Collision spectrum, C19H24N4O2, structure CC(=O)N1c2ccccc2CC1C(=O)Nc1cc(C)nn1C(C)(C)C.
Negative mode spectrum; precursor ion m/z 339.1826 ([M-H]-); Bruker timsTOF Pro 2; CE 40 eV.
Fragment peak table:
96.056 [90] [C4H6N3-] | 116.050 [22] [C8H6N-] | 122.036 [4] [C5H4N3O-] | 144.045 [8] [C9H6NO-] | 152.120 [9] [C8H14N3-] | 196.087 [3] [C12H10N3-] | 241.109 [100] [C13H13N4O-] | 297.173 [95] [C17H21N4O-]
